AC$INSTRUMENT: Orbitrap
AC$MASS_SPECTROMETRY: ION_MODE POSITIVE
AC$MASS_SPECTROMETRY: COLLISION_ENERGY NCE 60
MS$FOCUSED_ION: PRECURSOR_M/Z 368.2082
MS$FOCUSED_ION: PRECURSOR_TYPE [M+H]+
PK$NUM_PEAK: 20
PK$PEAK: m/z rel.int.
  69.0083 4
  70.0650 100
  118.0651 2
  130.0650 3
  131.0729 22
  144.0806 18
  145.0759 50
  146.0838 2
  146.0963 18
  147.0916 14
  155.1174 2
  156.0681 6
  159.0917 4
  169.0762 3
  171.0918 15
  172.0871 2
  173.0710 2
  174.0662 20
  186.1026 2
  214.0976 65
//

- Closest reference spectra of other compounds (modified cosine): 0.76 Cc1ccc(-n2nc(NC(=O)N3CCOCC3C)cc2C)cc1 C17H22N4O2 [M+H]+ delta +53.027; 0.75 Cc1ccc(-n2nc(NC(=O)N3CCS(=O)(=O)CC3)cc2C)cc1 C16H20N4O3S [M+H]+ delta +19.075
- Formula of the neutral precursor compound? C20H25N5O2
- Assign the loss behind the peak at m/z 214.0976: C8H14N2O
- Translate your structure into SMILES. Cc1ccc(-n2nc(NC(=O)N3CCCC3C(=O)NC3CC3)cc2C)cc1
